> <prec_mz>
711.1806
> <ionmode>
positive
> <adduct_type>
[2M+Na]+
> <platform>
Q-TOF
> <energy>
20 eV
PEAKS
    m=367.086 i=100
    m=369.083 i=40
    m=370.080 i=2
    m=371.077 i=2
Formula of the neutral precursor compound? C15H21ClN2O3S.
